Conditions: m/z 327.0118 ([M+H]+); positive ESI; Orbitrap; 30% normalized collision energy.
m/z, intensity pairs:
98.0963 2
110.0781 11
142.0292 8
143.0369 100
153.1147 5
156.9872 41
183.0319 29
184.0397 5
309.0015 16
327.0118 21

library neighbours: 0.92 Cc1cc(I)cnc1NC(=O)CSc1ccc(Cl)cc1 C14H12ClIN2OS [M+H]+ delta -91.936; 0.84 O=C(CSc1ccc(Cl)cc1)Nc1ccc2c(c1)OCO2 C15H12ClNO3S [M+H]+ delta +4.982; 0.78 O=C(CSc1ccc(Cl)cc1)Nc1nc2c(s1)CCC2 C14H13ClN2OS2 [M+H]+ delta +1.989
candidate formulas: C13H6N6OS2 (+0.2 ppm), C14H12Cl2N2OS (-0.7 ppm), C7H11ClF4N4S2 (-1.4 ppm), C12H10F4O2S2 (-4.0 ppm); 58 CHNOPSFCl formulas within 5 ppm
formula: C14H12Cl2N2OS
fragments: 309.0015 C14H11Cl2N2S+; 184.0397 C8H9ClN2O+; 183.0319 C8H8ClN2O+; 156.9872 C7H6ClS+; 143.0369 C6H8ClN2+
smiles: Cc1nc(NC(=O)CSc2ccc(Cl)cc2)ccc1Cl
